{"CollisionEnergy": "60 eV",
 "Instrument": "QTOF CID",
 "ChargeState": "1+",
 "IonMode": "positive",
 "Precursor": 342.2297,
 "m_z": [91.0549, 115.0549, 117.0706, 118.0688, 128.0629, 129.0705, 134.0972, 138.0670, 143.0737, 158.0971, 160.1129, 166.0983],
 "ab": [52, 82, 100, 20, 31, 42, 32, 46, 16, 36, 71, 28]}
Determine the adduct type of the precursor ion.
[M+H]+
What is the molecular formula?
C19H27N5O
Any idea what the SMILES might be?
CCn1nc(C)c(NC(=O)NC2CCN(C)C2c2ccccc2)c1C
